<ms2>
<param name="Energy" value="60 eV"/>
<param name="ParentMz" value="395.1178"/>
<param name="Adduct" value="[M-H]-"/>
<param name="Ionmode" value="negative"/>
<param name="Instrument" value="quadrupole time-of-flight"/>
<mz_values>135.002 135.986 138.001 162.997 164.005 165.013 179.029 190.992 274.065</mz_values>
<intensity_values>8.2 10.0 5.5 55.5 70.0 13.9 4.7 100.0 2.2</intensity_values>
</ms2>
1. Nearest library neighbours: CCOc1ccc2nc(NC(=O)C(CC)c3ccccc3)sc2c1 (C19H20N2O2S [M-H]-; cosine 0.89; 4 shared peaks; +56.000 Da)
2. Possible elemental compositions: C16H26Cl2F4O2 (+1.2 ppm), C20H20N4O3S (-1.4 ppm), C12H18F6N4O4 (+4.7 ppm), C15H15F3N8O2 (-4.9 ppm), C17H21ClF4N2O2 (+5.8 ppm); 168 CHNOPSFCl formulas within 10 ppm
3. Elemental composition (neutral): C20H20N4O3S
4. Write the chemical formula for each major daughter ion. 190.992 C8H3N2O2S-, 179.029 C8H7N2OS-, 165.013 C7H5N2OS-, 164.005 C7H4N2OS-, 162.997 C7H3N2OS-, 135.002 C6H3N2S-
5. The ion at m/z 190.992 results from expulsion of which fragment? C12H16N2O
6. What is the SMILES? C1CN(C(=O)c2ccccn2)CCC1C(=O)Nc1nc2c(OC)cccc2s1
